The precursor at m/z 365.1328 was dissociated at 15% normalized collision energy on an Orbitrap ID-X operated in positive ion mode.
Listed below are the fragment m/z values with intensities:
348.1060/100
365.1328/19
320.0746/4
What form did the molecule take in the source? [M+H]+
Neutral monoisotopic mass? 364.1245
What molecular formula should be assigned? C21H20N2O2S
2D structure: c1cc(C(C)CN)ccc1-c1c(O)cc(C)c2[nH]c(=O)c3sccc3c12
